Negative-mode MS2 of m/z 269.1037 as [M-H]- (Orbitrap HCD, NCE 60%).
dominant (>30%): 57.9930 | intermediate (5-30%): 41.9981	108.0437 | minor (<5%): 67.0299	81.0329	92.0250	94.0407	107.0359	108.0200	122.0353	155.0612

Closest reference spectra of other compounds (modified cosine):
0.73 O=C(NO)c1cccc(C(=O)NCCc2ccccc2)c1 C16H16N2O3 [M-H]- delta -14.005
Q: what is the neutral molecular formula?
C14H14N4O2
Major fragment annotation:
108.0437 C4H4N4-; 108.0200 C4H2N3O-; 94.0407 C4H4N3-; 92.0250 C4H2N3-; 57.9930 CNO2-; 41.9981 CNO-
What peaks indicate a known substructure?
41.9981 = cyanate
Propose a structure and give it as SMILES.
O=C(NO)c1cnc(NC2(c3ccccc3)CC2)nc1
